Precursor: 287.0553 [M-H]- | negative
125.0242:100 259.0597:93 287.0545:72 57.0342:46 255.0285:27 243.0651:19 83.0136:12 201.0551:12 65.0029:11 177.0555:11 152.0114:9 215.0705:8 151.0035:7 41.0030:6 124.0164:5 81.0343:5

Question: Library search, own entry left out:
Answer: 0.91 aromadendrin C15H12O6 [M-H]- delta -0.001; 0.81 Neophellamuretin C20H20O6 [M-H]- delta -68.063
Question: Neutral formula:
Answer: C15H12O6
Question: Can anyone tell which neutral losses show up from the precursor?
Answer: CO (carbon monoxide) to 259.0597
Question: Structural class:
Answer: Aurone flavonoids / Auronols
Question: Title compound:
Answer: Maesopsin
Question: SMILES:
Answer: O=C1c2c(O)cc(O)cc2OC1(O)Cc1ccc(O)cc1
Question: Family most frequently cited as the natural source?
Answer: Rhamnaceae
Question: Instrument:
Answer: Orbitrap ID-X
Question: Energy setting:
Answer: stepped or merged NCE 20/30/60
